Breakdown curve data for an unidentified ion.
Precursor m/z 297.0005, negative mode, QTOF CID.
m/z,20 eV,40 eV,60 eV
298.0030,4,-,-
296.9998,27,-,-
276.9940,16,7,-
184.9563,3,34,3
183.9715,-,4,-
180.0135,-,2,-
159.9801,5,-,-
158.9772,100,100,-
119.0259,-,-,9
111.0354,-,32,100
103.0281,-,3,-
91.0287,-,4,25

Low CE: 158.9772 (C7H5Cl2-) most intense. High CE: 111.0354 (C5H4FN2-) most intense.
Question: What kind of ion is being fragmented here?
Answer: [M-H]-
Question: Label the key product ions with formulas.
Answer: 276.9940 C13H7Cl2N2O-, 184.9563 C8H3Cl2O-, 158.9772 C7H5Cl2-, 111.0354 C5H4FN2-, 91.0287 C5H3N2-
Question: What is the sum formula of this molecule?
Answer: C13H9Cl2FN2O
Question: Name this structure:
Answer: 2-(3,4-dichlorophenyl)-N-(3-fluoropyridin-4-yl)acetamide
Question: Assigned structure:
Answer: O=C(Cc1ccc(Cl)c(Cl)c1)Nc1ccncc1F
